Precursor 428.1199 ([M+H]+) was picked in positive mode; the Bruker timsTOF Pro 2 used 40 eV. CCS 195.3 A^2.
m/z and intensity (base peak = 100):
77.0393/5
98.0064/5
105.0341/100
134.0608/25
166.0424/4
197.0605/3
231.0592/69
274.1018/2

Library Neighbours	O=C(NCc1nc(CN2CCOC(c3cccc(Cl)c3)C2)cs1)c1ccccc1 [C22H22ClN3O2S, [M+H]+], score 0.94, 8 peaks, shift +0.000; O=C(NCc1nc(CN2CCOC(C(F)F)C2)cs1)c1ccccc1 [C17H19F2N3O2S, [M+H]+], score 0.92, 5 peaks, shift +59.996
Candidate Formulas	C22H22ClN3O2S (+1.2 ppm), C12H19F6N5O3S (+3.1 ppm), C18H22ClN3O7 (-4.7 ppm), C13H25Cl2F2N3O6 (+8.8 ppm); 226 CHNOPSFCl formulas within 10 ppm
Formula	C22H22ClN3O2S
Fragments	231.0592 C12H11N2OS+, 134.0608 C8H8NO+, 105.0341 C7H5O+, 98.0064 C4H4NS+, 77.0393 C6H5+
Diagnostic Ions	105.0341 = benzoyl; 77.0393 = phenyl
Smiles	O=C(NCc1nc(CN2CCOC(c3ccccc3Cl)C2)cs1)c1ccccc1
Name	N-[(4-{[2-(2-chlorophenyl)morpholin-4-yl]methyl}-1,3-thiazol-2-yl)methyl]benzamide
